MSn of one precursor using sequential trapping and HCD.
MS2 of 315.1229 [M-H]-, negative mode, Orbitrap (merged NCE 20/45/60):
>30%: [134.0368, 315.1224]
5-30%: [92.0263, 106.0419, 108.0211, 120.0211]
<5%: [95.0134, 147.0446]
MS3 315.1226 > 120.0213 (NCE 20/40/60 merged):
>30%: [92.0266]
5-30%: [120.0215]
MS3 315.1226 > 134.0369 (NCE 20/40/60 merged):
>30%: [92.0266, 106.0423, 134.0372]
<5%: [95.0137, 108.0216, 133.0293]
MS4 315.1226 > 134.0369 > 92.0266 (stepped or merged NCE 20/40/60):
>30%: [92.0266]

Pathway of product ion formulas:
C18H19O5- -(C11H15O3)-> C7H4O2-
C18H19O5- -(C10H13O3)-> C8H6O2- -(C2H2O)-> C6H4O-
1. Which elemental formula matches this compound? C18H20O5
2. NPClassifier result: Shikimates and Phenylpropanoids > Flavonoids
3. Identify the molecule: Loureirin B
4. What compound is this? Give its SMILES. COc1cc(OC)c(CCC(=O)c2ccc(O)cc2)c(OC)c1
5. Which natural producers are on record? Garcinia dulcis
